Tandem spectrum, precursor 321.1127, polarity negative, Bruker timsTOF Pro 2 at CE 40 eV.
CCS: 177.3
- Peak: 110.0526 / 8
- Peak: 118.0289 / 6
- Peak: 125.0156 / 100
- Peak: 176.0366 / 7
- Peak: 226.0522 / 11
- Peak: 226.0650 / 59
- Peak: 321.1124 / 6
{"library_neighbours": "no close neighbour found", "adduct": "[M-H]-", "formula": "C15H19ClN4O2", "fragments": "226.0650 C11H13ClNO2-; 125.0156 C7H6Cl-", "rdbe": "8", "groups": "carboxylic acid, tertiary amine, benzene ring, aryl chloride", "smiles": "Cn1cc(CN(CCCC(=O)O)Cc2ccccc2Cl)nn1"}
